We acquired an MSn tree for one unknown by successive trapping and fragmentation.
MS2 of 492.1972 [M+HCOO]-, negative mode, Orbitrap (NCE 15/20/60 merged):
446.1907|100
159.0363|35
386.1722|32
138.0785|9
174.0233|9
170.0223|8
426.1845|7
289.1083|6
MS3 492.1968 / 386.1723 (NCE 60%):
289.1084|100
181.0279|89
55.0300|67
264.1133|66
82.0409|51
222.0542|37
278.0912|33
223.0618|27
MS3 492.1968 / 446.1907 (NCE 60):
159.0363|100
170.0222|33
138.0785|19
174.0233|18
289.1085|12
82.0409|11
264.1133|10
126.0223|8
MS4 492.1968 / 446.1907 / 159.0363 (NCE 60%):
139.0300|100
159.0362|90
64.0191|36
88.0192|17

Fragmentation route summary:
C22H25F3N7O3-, minus CH5F3O2 gives C21H20N7O-
C22H25F3N7O3-, minus CH2O2 gives C21H23F3N7O-, minus C12H19F2N5O gives C9H4FN2-
formula: C21H24F3N7O
smiles: CNc1nc(C)nc(NC2CCCC(C(=O)NCc3ccc(C#N)cc3C(F)(F)F)C2)n1
